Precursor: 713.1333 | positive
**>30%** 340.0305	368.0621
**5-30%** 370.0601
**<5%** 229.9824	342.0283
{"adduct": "[2M+Na]+", "formula": "C15H15N5OS2", "smiles": "c1cnc(-c2nc(CSCc3nnc(C4CCC4)o3)cs2)nc1", "instrument": "Bruker timsTOF Pro 2", "collision_energy": "60 eV", "ccs": "245.4"}
